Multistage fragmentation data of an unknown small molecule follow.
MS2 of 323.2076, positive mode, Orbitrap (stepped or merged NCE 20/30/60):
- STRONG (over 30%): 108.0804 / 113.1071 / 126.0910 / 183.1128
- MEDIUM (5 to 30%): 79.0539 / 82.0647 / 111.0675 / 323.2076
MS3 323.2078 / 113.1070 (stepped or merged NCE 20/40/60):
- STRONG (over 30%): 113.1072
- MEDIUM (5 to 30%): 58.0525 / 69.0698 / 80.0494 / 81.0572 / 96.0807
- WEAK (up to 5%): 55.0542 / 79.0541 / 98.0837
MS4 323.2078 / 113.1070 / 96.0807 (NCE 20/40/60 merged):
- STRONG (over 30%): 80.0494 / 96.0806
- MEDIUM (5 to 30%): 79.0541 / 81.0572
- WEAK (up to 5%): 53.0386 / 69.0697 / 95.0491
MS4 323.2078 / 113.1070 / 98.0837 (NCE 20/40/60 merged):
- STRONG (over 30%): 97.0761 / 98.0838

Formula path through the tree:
C16H27N4O3+, minus C10H14N2O3 gives C6H13N2+, minus H3N gives C6H10N+
C16H27N4O3+, minus C10H14N2O3 gives C6H13N2+, minus CH3 gives C5H10N2+
1. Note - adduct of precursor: [M+H]+
2. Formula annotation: C16H26N4O3
3. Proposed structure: CC(C)CCc1noc(CNC2C(=O)NCC23CCOCC3)n1
